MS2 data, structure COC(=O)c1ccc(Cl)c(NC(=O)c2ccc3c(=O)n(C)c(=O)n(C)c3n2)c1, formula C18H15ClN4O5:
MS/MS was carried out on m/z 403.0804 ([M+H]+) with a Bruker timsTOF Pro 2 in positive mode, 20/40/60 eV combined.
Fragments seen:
403.0807 21
385.0718 5
371.0550 10
218.0566 40
208.0707 3
190.0617 100
133.0402 60
106.0295 16
105.0452 21
78.0342 8
Ion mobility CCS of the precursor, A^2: 196.3
